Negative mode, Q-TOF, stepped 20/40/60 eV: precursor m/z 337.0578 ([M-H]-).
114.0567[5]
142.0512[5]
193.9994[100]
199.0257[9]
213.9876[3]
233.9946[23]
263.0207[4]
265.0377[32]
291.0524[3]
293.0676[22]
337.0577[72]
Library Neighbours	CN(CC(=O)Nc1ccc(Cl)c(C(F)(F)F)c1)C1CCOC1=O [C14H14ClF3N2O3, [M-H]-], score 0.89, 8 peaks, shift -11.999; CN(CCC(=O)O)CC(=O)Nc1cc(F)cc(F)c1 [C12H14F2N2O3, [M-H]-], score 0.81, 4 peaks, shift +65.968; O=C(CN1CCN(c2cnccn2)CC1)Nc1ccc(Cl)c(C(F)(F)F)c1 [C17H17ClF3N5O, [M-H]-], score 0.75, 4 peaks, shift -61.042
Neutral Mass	338.0645
Candidate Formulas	C13H14ClF3N2O3 (+1.7 ppm), C15H14O9 (+3.8 ppm), C17H11FN4OS (+3.9 ppm), C14H15FN4OS2 (-6.1 ppm); 107 CHNOPSFCl formulas within 10 ppm
Formula	C13H14ClF3N2O3
Groups	carboxylic acid, amide, tertiary amine, benzene ring, trifluoromethyl, aryl chloride
Smiles	CC(C(=O)O)N(C)CC(=O)Nc1ccc(Cl)c(C(F)(F)F)c1
